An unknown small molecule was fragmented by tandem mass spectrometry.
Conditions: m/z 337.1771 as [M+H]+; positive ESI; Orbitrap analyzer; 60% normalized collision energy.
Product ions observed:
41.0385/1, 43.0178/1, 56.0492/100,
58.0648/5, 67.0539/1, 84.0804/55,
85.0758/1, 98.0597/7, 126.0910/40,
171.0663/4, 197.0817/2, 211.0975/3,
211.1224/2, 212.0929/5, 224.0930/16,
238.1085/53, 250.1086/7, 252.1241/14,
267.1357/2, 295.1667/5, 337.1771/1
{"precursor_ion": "C18H21N6O+", "formula": "C18H20N6O", "groups": "amide, aniline nitrogen, benzene ring, pyrimidine", "smiles": "CC(=O)N1CCCN(c2cc(-c3ccccc3)nc3ncnn23)CC1"}
